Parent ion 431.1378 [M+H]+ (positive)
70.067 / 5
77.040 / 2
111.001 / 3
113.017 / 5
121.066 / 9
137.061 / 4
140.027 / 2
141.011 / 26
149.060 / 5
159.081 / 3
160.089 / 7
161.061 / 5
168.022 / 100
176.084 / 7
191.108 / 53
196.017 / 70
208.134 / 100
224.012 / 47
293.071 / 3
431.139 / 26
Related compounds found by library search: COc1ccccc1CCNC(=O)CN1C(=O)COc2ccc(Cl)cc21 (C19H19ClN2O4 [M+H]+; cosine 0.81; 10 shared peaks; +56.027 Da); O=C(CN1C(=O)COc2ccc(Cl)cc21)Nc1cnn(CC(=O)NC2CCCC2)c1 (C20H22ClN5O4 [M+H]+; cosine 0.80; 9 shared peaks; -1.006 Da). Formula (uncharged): C22H23ClN2O5. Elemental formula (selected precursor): C22H24ClN2O5+. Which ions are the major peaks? 208.134 C12H18NO2+; 196.017 C9H7ClNO2+; 168.022 C8H7ClNO+. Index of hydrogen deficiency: 12. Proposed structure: COc1ccc(OC)c(C2CCCN2C(=O)CN2C(=O)COc3ccc(Cl)cc32)c1. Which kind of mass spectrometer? Bruker timsTOF Pro 2. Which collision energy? stepped 20/40/60 eV. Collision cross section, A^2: 192.0.
